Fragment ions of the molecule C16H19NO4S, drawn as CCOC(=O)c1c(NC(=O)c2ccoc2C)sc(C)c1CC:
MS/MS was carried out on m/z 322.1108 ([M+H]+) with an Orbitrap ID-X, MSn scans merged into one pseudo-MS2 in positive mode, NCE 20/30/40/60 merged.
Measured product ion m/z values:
mz,intensity
43.0178,30
53.0385,12
83.0488,3
97.0103,3
109.0282,100
163.0573,2
181.0679,2
188.0027,4
276.0690,63
322.1113,6
